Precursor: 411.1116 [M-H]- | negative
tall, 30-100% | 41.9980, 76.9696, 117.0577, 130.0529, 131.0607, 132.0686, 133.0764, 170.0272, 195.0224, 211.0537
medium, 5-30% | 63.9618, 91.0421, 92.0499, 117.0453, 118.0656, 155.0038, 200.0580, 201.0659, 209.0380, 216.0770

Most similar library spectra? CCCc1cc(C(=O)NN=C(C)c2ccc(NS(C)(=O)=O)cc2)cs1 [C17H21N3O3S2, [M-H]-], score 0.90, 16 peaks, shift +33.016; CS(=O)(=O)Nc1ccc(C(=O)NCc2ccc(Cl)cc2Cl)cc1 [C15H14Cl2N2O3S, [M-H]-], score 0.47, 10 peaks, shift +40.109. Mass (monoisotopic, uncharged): 412.1205. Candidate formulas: C16H22ClN6O3P (+2.2 ppm), C23H22ClFN2S (+3.0 ppm), C15H23ClF6N2S (+3.4 ppm), C22H24Cl2F2O (+4.0 ppm), C20H20N4O4S (-4.0 ppm); 100 CHNOPSFCl formulas within 5 ppm. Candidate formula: C20H20N4O4S. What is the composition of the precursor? C20H19N4O4S-. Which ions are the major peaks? 211.0537 C9H11N2O2S-; 195.0224 C8H7N2O2S-; 170.0272 C7H8NO2S-; 133.0764 C8H9N2-; 132.0686 C8H8N2-; 117.0577 C8H7N-; 76.9696 CHO2S-; 41.9980 CNO-. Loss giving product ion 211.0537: C11H8N2O2. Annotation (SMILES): CC(=NNC(=O)c1c(-c2ccccc2)noc1C)c1ccc(NS(C)(=O)=O)cc1. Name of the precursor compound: N-(4-{N-[(5-methyl-3-phenyl-4-isoxazolyl)carbonyl]ethanehydrazonoyl}phenyl)methanesulfonamide. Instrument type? Orbitrap ID-X. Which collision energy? NCE 60%.
